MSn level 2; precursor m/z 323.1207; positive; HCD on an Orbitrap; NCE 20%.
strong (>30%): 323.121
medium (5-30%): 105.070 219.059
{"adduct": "[M+H]+", "formula": "C19H18N2OS", "groups": "methoxy, thioether, benzene ring", "smiles": "COc1ccc(-c2ccc(SCc3ccccc3C)nn2)cc1"}
